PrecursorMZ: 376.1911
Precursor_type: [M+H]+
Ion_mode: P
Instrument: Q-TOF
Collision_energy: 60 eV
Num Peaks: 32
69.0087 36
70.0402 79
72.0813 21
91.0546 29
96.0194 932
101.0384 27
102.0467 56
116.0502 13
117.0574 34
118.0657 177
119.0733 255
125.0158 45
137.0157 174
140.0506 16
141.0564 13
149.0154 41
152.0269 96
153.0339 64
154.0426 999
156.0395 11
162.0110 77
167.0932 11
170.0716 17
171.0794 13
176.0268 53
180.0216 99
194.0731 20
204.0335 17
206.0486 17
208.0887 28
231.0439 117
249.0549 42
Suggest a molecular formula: C19H26ClN5O. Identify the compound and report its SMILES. CC(C)(C)n1cnc(C(=O)NCC(c2cccc(Cl)c2)N2CCCC2)n1. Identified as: 1-tert-butyl-N-[2-(3-chlorophenyl)-2-(pyrrolidin-1-yl)ethyl]-1H-1,2,4-triazole-3-carboxamide.
